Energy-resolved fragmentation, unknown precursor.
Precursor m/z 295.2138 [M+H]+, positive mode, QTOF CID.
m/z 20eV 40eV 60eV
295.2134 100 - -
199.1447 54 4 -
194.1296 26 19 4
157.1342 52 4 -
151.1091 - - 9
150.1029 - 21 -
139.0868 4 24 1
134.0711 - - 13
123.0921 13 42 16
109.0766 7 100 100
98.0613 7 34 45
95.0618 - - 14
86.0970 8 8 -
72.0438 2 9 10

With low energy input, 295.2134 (C15H27N4O2+) is the prominent product ion; with high energy input, 109.0766 (C6H9N2+) is.
1. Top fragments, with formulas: 199.1447 C10H19N2O2+; 194.1296 C10H16N3O+; 157.1342 C8H17N2O+; 150.1029 C8H12N3+; 139.0868 C7H11N2O+; 134.0711 C7H8N3+; 123.0921 C7H11N2+; 109.0766 C6H9N2+
2. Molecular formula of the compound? C15H26N4O2
3. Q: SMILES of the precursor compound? CCC(C)NC(=O)CN1CCOCC1c1c(C)n[nH]c1C
